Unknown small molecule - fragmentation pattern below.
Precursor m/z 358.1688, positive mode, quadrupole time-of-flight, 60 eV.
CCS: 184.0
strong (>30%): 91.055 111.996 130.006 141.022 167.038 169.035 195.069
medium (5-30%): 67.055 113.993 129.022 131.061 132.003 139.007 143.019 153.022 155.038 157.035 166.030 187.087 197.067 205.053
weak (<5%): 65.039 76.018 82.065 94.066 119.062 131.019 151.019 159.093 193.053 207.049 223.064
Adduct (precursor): [M+H]+. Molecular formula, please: C20H24ClN3O. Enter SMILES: CCN(Cc1ccccc1)C(=O)C1CCCN(c2ncccc2Cl)C1. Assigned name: N-benzyl-1-(3-chloropyridin-2-yl)-N-ethylpiperidine-3-carboxamide.
